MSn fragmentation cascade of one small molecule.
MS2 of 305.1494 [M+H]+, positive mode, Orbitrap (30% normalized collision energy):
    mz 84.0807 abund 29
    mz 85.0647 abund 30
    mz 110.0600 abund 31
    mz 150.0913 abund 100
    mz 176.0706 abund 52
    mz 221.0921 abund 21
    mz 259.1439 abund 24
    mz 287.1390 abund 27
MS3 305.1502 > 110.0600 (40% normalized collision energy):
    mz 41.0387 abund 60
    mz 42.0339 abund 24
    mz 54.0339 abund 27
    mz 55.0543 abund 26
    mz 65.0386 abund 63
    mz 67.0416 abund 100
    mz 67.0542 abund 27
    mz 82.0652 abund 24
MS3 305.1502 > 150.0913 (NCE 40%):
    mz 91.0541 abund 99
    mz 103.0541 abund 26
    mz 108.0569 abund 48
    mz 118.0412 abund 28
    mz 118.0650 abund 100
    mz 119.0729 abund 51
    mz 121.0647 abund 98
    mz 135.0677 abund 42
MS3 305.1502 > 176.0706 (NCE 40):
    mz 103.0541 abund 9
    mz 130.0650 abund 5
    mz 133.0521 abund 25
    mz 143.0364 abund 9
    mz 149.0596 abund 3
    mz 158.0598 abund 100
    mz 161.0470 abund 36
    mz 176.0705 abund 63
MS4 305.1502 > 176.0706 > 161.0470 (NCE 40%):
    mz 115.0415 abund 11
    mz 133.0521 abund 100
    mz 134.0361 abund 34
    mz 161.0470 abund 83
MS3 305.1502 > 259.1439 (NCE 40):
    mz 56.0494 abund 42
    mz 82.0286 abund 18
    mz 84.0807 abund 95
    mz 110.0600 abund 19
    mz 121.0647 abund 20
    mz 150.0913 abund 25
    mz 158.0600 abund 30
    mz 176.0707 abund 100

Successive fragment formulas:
C16H21N2O4+ -(C10H13NO3)-> C6H8NO+
C16H21N2O4+ -(C7H9NO3)-> C9H12NO+
C16H21N2O4+ -(C6H11NO2)-> C10H10NO2+ -(CH3)-> C9H7NO2+
C16H21N2O4+ -(CH2O2)-> C15H19N2O2+
{"formula": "C16H20N2O4", "smiles": "COc1cccc(CC2NC(=O)N(C3CCOC3C)C2=O)c1"}
